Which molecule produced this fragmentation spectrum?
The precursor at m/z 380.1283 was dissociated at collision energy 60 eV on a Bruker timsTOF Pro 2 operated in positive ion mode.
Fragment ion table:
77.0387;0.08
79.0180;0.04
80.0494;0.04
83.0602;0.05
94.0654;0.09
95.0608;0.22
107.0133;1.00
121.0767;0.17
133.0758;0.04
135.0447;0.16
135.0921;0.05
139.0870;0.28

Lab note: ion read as [M+H]+, so M = 380.1283 - 1.0073 = 379.1210 Da.
Elemental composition C17H21N3O5S (+2.2 ppm, RDBE 9), picked from 121 formulas within 10 ppm.
Assign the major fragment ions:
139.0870 C7H11N2O+, loss of C10H11NO4S
135.0921 C8H11N2+, loss of C9H11NO5S
135.0447 C8H7O2+, loss of C9H15N3O3S
121.0767 C7H9N2+, loss of C10H13NO5S
107.0133 C6H3O2+, loss of C11H19N3O3S
95.0608 C5H7N2+, loss of C12H15NO5S
94.0654 C6H8N+, loss of C11H14N2O5S
83.0602 C4H7N2+, loss of C13H15NO5S
77.0387 C6H5+, loss of C11H17N3O5S; phenyl
Fragment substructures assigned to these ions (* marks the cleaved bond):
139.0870 *C(CO)C(*)c1cnn(C)c1
135.0447 *c1cccc2c1OCCO2
95.0608 *C(*)c1cnn(C)c1
83.0602 *c1cnn(C)c1
All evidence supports C17H21N3O5S with the connectivity c1(S(=O)(=O)N2CC(CO)C(c3cnn(C)c3)C2)cccc2c1OCCO2.
